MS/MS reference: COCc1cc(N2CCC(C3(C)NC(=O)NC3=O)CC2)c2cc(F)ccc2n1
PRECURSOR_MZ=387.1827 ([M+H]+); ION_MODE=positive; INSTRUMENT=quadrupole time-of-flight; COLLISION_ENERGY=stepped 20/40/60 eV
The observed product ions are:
>30%: m/z 213.0827 / 241.1138 / 387.1836
5-30%: m/z 160.0560 [C10H7FN+] / 176.0744 / 187.0671 / 201.0826 / 227.0981 / 273.1403 / 355.1567
<5%: m/z 133.0452 / 134.0415 / 162.0703 / 174.0713 / 175.0695 [C10H8FN2+] / 199.0681 [C12H8FN2+] / 200.0772 [C12H9FN2+] / 219.0932 / 226.0911 / 233.1089
CCS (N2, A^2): 196.3
